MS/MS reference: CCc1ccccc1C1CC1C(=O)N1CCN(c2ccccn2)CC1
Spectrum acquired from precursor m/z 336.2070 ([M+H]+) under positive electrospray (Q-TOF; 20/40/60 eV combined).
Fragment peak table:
# Big peaks, >30%
117.071 [C9H9+], 121.077 [C7H9N2+], 127.055 [C10H7+], 144.058 [C8H6N3+], 145.065 [C10H9O+], 164.119 [C9H14N3+], 336.208 [C21H26N3O+]
# Mid-size peaks, 5-30%
173.097 [C12H13O+]
